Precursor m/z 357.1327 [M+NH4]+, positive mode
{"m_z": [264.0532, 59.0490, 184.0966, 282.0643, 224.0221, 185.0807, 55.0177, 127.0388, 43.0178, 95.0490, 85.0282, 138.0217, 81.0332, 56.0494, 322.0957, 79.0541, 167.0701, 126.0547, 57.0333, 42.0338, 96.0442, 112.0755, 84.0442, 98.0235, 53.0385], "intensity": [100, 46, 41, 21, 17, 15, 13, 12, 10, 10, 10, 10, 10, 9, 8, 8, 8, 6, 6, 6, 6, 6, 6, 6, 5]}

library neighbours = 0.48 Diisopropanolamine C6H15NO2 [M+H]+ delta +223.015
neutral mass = 339.0988
formula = C12H21NO8S
name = topiramate
smiles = CC1(C)OC2COC3(COS(N)(=O)=O)OC(C)(C)OC3C2O1
instrument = Orbitrap ID-X, MSn scans merged into one pseudo-MS2
collision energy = merged NCE 15/20/40/60
